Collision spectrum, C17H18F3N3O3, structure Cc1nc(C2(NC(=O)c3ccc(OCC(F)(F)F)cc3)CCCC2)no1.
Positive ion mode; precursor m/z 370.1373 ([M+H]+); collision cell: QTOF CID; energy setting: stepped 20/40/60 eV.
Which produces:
83.030:6[C2H5F2O+] 111.024:10 127.036:3[C7H5F2+] 151.087:4[C8H11N2O+] 175.037:4[C8H6F3O+] 203.033:100[C9H6F3O2+] 220.058:6[C9H9F3NO2+] 370.138:5[C17H19F3N3O3+]
